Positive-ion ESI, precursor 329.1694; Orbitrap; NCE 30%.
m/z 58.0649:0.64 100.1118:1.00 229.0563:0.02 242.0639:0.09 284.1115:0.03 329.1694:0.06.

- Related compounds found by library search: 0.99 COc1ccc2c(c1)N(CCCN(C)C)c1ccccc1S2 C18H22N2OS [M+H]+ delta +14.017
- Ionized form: [M+H]+
- Determine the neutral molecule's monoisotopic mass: 328.1609
- Formula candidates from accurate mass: C13H23F3N2O4 (+3.4 ppm), C19H24N2OS (+3.6 ppm), C11H20F4N6O (-4.1 ppm); 21 CHNOPSFCl formulas within 5 ppm
- Elemental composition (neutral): C19H24N2OS
- Assigned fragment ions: 242.0639 C14H12NOS+; 100.1118 C6H14N+; 58.0649 C3H8N+
- Resolved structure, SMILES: COc1ccc2c(c1)N(CC(C)CN(C)C)c1ccccc1S2
- Name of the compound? Levomepromazine
